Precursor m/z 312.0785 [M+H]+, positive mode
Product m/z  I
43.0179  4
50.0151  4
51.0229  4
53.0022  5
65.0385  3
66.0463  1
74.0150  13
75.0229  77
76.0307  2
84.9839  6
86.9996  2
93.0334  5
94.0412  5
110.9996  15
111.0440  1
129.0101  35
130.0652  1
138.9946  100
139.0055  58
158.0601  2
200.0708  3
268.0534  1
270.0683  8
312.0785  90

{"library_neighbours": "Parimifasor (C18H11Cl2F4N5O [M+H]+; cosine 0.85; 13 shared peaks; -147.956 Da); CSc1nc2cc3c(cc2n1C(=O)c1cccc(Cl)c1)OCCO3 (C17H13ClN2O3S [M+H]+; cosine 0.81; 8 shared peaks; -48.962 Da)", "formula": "C18H14ClNO2", "precursor_ion": "C18H15ClNO2+", "name": "1-[3-(4-chlorobenzoyl)-2-methyl-1-indolizinyl]ethanone", "smiles": "c1cc(C(=O)c2c(C)c(C(C)=O)c3ccccn23)ccc1Cl", "instrument": "Orbitrap ID-X, MSn scans merged into one pseudo-MS2", "collision_energy": "merged NCE 20/40/45/60"}
